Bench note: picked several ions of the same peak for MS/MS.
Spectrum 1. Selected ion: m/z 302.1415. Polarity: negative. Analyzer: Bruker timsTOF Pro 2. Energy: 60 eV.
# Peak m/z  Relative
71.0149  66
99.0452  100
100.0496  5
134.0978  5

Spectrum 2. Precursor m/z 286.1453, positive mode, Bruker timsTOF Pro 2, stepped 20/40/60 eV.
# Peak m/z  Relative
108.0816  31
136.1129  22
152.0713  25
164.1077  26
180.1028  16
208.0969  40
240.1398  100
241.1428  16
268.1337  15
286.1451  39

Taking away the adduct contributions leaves 303.1488 from 302.1415 as [M-H]-, 303.1486 from 286.1453 as [M+H-H2O]+.
FORMULA: C14H22FNO5
FRAGMENTS: from the [M-H]- precursor, 134.0978 C9H12N-, 99.0452 C5H7O2-, 71.0149 C3H3O2-
SMILES: O=C(OCCCF)N1CCCC(O)(C2(C(=O)O)CCC2)C1
